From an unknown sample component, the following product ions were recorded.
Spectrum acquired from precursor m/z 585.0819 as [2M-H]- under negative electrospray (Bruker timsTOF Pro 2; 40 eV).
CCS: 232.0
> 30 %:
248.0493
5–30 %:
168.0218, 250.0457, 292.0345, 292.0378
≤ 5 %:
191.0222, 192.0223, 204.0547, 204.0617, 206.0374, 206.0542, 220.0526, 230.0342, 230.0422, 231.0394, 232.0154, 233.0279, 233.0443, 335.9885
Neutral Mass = 293.0455
Precursor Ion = C28H23Cl2N2O8-
Fragments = 292.0378 C14H11ClNO4-, 248.0493 C13H11ClNO2-, 168.0218 C8H7ClNO-
Formula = C14H12ClNO4
Rdbe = 9
Groups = carboxylic acid, amide, benzene ring, furan, aryl chloride
Smiles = c1(Cl)ccc(C(=O)NCc2ccc(C(=O)O)o2)c(C)c1
